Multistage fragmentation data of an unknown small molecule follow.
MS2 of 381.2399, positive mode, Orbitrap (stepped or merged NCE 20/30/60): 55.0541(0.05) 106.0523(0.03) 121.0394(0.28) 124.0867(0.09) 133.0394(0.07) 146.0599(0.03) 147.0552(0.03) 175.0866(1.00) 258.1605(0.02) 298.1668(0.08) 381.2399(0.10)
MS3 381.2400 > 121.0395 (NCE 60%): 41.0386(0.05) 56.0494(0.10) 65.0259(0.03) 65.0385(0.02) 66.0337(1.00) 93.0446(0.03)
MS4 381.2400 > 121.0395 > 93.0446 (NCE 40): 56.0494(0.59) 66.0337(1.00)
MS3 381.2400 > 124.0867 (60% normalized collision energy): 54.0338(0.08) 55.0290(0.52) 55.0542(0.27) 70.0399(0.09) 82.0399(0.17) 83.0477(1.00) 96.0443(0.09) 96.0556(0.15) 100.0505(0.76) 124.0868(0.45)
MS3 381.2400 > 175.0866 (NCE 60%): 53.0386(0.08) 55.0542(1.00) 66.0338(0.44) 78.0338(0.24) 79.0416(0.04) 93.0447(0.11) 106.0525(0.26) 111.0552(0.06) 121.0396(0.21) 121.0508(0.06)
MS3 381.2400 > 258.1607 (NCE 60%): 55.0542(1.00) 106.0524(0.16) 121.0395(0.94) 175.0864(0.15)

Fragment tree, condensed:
C21H29N6O+ -(C15H24N4)-> C6H5N2O+ -(CO)-> C5H5N2+
C21H29N6O+ -(C15H19N3O)-> C6H10N3+
C21H29N6O+ -(C11H18N4)-> C10H11N2O+
C21H29N6O+ -(C6H9N3)-> C15H20N3O+
1. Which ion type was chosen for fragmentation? [M+H]+
2. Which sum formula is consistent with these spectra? C21H28N6O
3. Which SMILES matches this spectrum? O=C(c1ccc(NCC2CC2)nc1)N1CCCCC1c1nnc2n1CCCC2
